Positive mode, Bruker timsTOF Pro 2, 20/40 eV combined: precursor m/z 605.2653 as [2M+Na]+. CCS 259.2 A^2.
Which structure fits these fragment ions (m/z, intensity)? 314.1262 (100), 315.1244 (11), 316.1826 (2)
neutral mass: 291.1372
formula: C18H17N3O
